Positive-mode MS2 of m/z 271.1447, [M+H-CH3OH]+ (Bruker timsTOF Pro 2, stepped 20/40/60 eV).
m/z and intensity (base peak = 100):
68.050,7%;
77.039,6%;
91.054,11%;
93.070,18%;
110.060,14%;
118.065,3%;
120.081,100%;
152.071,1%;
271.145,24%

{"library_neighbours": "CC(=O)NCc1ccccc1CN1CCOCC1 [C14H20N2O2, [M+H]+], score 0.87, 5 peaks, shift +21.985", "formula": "C17H22N2O3", "fragments": "120.081 C8H10N+; 110.060 C6H8NO+; 93.070 C7H9+; 91.054 C7H7+; 77.039 C6H5+; 68.050 C4H6N+", "smiles": "COCc1ccccc1CNC(=O)CCc1c(C)noc1C"}
